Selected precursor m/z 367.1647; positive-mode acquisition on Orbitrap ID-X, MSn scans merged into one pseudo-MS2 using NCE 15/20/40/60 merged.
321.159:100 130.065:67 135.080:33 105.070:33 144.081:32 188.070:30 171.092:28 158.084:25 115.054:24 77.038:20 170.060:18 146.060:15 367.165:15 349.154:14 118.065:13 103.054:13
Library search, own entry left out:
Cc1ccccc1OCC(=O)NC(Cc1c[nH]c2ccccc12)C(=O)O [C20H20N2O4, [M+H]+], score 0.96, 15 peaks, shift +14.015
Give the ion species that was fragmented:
[M+H]+
Exact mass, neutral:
366.1580
Possible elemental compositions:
C21H22N2O4 (-1.5 ppm), C15H31N2O2PS2 (+2.6 ppm), C21H25ClF2O (+3.3 ppm), C14H28ClN4O3P (-3.6 ppm); 40 CHNOPSFCl formulas within 5 ppm
Elemental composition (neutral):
C21H22N2O4
NEUTRAL_LOSSES:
CH2O2 (formic acid (or H2O + CO)) to 321.159
Key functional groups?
carboxylic acid; amide; benzene ring; indole
Annotated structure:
c1(C)ccc(C)cc1OCC(=O)NC(Cc1c[nH]c2ccccc12)C(=O)O
